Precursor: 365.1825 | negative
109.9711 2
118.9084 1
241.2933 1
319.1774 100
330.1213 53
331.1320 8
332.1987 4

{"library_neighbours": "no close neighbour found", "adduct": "[M+HCOO]-", "candidate_formulas": "C16H24N4O3 (-1.7 ppm), C9H21FN10O2 (+3.1 ppm), C12H20N10O (+6.7 ppm), C14H29N2O4P (-6.9 ppm); 19 CHNOPSFCl formulas within 10 ppm", "formula": "C16H24N4O3", "precursor_ion": "C17H25N4O5-", "fragments": "319.1774 C16H23N4O3-", "rdbe": "7", "smiles": "c1ncc(N2CCC(C3OCCC3C(N)=O)CC2)nc1OCC", "instrument": "Bruker timsTOF Pro 2", "collision_energy": "20 eV", "ccs": "193.9"}
